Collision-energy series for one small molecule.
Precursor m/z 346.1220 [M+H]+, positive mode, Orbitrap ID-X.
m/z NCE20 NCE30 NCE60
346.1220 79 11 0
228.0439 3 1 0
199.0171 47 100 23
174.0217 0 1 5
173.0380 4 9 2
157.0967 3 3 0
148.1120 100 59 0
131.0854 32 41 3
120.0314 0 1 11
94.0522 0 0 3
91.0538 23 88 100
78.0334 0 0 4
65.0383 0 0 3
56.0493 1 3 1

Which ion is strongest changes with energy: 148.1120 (C10H14N+) at the low end, 91.0538 (C7H7+) at the high end.
Fragments: 199.0171 C7H7N2O3S+; 148.1120 C10H14N+; 131.0854 C10H11+; 120.0314 C6H4N2O+; 91.0538 C7H7+
Formula: C17H19N3O3S
Smiles: S(C)(=O)(=O)c1ccc(NC(=O)N2CC(C)(c3ccccc3)C2)nc1
